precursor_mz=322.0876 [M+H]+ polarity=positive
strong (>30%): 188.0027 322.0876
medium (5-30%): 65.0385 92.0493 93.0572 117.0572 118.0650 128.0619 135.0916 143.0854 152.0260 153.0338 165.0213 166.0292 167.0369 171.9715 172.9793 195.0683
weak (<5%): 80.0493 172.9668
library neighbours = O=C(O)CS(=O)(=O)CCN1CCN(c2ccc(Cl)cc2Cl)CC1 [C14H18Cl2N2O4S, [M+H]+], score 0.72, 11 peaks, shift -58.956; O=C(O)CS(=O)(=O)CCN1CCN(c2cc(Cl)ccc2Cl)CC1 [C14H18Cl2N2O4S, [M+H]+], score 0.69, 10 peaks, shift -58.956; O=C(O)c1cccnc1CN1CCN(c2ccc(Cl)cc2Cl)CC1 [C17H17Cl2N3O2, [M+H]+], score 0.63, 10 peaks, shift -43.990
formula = C16H17Cl2N3
name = 1-(2,3-dichlorophenyl)-4-[(pyridin-4-yl)methyl]piperazine
smiles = Clc1cccc(N2CCN(Cc3ccncc3)CC2)c1Cl
instrument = Orbitrap ID-X, MSn scans merged into one pseudo-MS2
collision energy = NCE 20/40/45/60 merged
